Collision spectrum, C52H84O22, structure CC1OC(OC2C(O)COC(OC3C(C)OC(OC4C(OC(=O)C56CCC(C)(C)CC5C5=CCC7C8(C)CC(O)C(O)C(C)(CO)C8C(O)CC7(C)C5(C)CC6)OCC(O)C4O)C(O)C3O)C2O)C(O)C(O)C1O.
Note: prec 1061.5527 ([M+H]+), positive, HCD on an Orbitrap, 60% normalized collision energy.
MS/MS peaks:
69.0333 43 C4H5O+
71.0489 55 C4H7O+
83.0489 100 C5H7O+
85.0281 88 C4H5O2+
97.0282 50 C5H5O2+
105.0696 32
107.0853 35
111.0438 49 C6H7O2+
119.0854 51
145.1011 30
159.1168 32
187.1480 26
